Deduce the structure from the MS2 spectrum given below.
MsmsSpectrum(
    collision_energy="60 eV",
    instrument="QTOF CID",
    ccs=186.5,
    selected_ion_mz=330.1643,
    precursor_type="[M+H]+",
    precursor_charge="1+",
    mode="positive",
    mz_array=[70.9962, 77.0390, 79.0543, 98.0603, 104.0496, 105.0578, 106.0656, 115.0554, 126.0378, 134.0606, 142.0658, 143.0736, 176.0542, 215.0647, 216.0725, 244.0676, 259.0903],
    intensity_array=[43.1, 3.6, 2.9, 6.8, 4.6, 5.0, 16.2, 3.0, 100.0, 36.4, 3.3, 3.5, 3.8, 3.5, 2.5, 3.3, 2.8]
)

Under [M+H]+, neutral M equals 330.1643 - 1.0073 = 329.1570 Da.
formula_candidates=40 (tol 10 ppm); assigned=C18H23N3OS; error=+2.6 ppm; rdbe=9
Main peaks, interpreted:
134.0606 C8H8NO+, loss of C10H16N2S
126.0378 C6H8NS+, loss of C12H16N2O
106.0656 C7H8N+, loss of C11H16N2OS
105.0578 C7H7N+, loss of C11H17N2OS
104.0496 C7H6N+, loss of C11H18N2OS
98.0603 C5H8NO+, loss of C13H16N2S
77.0390 C6H5+, loss of C12H19N3OS; phenyl
Result: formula C18H23N3OS, SMILES c1cc(NCc2csc(CC)n2)c(C)cc1C(=O)N1CCCC1
